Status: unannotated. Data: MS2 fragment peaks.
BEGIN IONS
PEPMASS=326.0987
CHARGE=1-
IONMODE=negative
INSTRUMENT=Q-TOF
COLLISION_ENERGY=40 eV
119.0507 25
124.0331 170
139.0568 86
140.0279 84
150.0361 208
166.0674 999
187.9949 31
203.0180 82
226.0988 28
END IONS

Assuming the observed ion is [M-H]-, M is 326.0987 + 1.0073 = 327.1060 Da.
Searched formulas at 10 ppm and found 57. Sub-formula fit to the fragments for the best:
C12H12F3N7O +1.3 ppm, 98%
C14H18FN3O3S +2.1 ppm, 100%
C8H19FN7O2PS +5.3 ppm, 100%
C17H17N3O2S +5.6 ppm, 100%
C14H13N7O3 -6.1 ppm, 98%
Both C14H18FN3O3S and C17H17N3O2S annotate the same product ions, yet the formula is C14H18FN3O3S (+2.1 ppm, RDBE 7).
Sub-formulas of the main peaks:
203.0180 C8H8FO3S-, loss of C6H9N3
140.0279 C5H6N3S-, loss of C9H11FO3
139.0568 C8H8FO-, loss of C6H9N3O2S
Correct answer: CCc1nn(C)cc1NS(=O)(=O)c1ccc(OC)c(F)c1C with formula C14H18FN3O3S
